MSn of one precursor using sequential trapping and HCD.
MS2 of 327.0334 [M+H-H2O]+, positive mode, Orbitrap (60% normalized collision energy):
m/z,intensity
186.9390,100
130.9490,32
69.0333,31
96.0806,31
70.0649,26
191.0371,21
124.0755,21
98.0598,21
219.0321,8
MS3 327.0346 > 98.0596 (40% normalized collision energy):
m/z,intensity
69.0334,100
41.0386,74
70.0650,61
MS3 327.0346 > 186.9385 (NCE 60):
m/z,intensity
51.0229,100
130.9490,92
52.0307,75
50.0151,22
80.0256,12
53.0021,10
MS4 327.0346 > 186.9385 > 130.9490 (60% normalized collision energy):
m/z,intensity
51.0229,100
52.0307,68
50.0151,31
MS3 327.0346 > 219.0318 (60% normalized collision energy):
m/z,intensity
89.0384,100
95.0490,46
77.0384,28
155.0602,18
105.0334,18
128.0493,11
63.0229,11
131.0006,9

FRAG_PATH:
C13H16BrN2O3+ -(C8H8BrNO2)-> C5H8NO+
C13H16BrN2O3+ -(C7H12N2O)-> C6H4BrO2+ -(C2O2)-> C4H4Br+
Which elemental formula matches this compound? C13H17BrN2O4. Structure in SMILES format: Cc1cc(C(=O)NCC(O)CN2CCCC2=O)oc1Br.
